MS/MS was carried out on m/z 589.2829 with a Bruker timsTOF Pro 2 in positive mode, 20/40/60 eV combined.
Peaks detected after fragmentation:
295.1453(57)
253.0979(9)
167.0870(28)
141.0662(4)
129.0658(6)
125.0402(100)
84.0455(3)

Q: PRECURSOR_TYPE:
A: [2M+H]+
Q: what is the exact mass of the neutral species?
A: 294.1380
Q: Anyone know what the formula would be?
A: C15H19FN2O3
Q: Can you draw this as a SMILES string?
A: CC(C)Oc1ccc(CNC(=O)C2CCC(=O)N2)cc1F
Q: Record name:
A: N-{[3-fluoro-4-(propan-2-yloxy)phenyl]methyl}-5-oxopyrrolidine-2-carboxamide
